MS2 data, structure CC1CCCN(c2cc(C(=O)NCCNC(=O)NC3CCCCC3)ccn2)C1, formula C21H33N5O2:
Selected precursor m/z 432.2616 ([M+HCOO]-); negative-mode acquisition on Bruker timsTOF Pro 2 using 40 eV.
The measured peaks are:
strong:
261.173 [C14H21N4O-]
medium:
175.124 [C11H15N2-]
